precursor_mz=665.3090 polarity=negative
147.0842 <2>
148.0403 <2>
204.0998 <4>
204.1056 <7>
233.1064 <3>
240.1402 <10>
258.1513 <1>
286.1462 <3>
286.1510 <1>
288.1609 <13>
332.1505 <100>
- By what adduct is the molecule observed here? [2M-H]-
- Monoisotopic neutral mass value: 333.1576
- Neutral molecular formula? C18H23NO5
- Give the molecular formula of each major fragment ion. 332.1505 C18H22NO5-, 288.1609 C17H22NO3-, 240.1402 C16H18NO-
- Propose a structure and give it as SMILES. O=C(O)CN(C(=O)c1ccc(OCC2CC2)cc1)C1CCOCC1
- Instrument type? Bruker timsTOF Pro 2
- Energy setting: 40 eV
- CCS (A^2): 259.4
